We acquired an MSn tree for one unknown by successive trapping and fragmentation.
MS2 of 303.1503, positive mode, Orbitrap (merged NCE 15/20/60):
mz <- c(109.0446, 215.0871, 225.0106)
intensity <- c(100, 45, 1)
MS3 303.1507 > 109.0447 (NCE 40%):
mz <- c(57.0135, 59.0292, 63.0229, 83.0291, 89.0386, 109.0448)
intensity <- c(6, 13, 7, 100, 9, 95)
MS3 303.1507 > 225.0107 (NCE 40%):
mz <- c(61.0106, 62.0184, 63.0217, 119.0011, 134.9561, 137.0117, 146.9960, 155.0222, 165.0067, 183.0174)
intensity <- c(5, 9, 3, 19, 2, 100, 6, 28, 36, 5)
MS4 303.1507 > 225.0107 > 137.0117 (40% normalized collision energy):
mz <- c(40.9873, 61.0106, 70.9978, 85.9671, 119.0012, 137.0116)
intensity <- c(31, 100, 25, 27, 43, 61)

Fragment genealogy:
C17H20FN2O2+ -(C10H14N2O2)-> C7H6F+
1. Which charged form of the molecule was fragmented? [M+H]+
2. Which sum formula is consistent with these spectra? C17H19FN2O2
3. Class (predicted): Carboxylic acids and derivatives / Amino acids, peptides, and analogues
4. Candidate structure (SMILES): CC(NCc1ccc(OCc2ccccc2F)cc1)C(N)=O
5. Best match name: Priralfinamide
